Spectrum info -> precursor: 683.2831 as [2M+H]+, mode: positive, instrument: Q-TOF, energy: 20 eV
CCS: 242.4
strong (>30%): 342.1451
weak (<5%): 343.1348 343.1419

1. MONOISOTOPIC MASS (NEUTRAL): 341.1376
2. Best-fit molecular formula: C18H19N3O4
3. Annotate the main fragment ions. 342.1451 C18H20N3O4+
